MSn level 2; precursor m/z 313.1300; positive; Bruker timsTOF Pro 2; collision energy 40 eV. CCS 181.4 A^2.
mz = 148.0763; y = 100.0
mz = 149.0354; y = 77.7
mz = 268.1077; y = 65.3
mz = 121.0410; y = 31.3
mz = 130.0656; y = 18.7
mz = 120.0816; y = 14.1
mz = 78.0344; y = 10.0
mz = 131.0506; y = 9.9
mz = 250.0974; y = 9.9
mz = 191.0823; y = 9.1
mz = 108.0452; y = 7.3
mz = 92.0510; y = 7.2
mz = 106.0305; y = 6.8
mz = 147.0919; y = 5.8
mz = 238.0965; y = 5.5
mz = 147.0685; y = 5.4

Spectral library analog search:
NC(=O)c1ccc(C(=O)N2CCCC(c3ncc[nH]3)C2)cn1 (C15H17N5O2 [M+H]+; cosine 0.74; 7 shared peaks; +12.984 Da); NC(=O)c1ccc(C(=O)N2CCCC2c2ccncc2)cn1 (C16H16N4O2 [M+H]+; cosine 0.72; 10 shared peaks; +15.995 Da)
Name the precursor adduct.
[M+H]+
Determine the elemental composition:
C16H16N4O3
Observed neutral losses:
CH3NO (formamide (or NH3 + CO)) to 268.1077
Annotated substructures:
amide, pyridine
Translate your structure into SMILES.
n1cc(C(=O)NC2CCOC2c2cccnc2)ccc1C(N)=O
